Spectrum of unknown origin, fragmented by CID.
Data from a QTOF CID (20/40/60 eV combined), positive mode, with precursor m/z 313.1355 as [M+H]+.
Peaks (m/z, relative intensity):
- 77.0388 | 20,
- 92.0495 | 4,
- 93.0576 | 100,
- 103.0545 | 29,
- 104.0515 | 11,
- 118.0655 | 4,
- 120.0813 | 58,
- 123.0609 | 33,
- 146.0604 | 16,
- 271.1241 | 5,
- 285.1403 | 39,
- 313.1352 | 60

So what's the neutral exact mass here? 312.1274
Precursor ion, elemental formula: C18H18FN2O2+
Annotated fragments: 285.1403 C17H18FN2O+, 120.0813 C8H10N+, 93.0576 C6H7N+
What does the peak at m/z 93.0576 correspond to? C6H7N+
What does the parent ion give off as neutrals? CO (carbon monoxide) to 285.1403
Substructure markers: 77.0388 = phenyl
Elemental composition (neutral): C18H17FN2O2
rdbe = 11
Which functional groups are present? imide; aniline nitrogen; benzene ring; aryl fluoride
Which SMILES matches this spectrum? O=C1CC(Nc2ccccc2)C(=O)N1CCc1ccccc1F
